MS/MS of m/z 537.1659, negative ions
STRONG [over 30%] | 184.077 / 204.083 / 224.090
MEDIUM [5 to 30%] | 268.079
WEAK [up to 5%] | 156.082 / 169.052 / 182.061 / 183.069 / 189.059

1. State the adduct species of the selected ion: [2M-H]-
2. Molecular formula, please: C13H13F2NO3
3. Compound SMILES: CC1(C(=O)Nc2cccc(CC(=O)O)c2)CC1(F)F
4. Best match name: 2-[3-(2,2-difluoro-1-methylcyclopropaneamido)phenyl]acetic acid
5. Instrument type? Bruker timsTOF Pro 2
6. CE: 40 eV
7. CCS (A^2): 221.3
